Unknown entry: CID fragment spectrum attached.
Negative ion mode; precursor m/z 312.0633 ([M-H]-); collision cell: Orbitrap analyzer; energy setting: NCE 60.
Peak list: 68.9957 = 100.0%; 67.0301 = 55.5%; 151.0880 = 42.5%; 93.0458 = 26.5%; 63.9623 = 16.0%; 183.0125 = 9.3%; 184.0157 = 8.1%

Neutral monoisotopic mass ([M-H]-): 312.0633 + 1.0073 = 313.0706 Da
Entry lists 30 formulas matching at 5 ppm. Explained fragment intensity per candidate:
C10H14F3N3O3S -0.7 ppm, 97%
C8H8F5N7O -1.5 ppm, 74%
C10H12ClF4N5 -3.7 ppm, 74%
The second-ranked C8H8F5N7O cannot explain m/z 151.0880, whereas C10H14F3N3O3S assigns it as C8H11N2O-.
Given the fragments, C10H14F3N3O3S is the most plausible formula (-0.7 ppm; RDBE 4).
Annotated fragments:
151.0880 C8H11N2O-, loss of C2H2F3NO2S
93.0458 C5H5N2-, loss of C5H8F3NO3S
68.9957 CF3-, loss of C9H13N3O3S
67.0301 C3H3N2-, loss of C7H10F3NO3S
63.9623 O2S-, loss of C10H13F3N3O
Suggested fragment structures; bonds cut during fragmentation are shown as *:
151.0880 *c1cnn(C2CCOCC2)c1
68.9957 *C(F)(F)F
67.0301 *c1cnn(*)c1
Spectrum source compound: O=S(=O)(NCC(F)(F)F)c1cnn(C2CCOCC2)c1, C10H14F3N3O3S.
